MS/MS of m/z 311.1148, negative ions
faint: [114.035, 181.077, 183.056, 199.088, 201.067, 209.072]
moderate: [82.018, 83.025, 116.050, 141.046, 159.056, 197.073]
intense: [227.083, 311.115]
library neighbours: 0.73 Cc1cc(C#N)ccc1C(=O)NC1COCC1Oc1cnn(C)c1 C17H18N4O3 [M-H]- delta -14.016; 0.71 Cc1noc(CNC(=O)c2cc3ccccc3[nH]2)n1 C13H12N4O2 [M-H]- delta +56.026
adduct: [M-H]-
candidate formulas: C16H16N4O3 (-0.5 ppm), C13H23ClF2N2S (-5.7 ppm), C9H21N4O6P (+7.1 ppm); 41 CHNOPSFCl formulas within 10 ppm
formula: C16H16N4O3
fragments: 227.083 C13H11N2O2-, 141.046 C9H5N2-, 116.050 C8H6N-
name: N-[(3S,4S)-4-(1H-pyrazol-4-yloxy)oxolan-3-yl]-1H-indole-7-carboxamide
smiles: C(=O)(NC1COCC1Oc1cn[nH]c1)c1cccc2cc[nH]c12
instrument: Bruker timsTOF Pro 2
collision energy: 20/40/60 eV combined
ccs: 169.3
